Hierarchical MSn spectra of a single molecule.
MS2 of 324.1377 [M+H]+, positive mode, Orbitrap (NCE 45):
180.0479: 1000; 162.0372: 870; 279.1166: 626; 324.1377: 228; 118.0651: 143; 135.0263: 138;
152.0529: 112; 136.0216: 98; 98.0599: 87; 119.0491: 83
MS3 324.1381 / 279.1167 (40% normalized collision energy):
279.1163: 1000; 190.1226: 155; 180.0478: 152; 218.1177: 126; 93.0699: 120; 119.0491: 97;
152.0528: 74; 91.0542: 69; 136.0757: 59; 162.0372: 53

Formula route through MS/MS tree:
C15H22N3O3S+, minus CH3NO gives C14H19N2O2S+
What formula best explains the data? C15H21N3O3S. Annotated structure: C1CCC(c2ncsc2C(=O)N2CCC(O)(C(N)=O)CC2)C1.
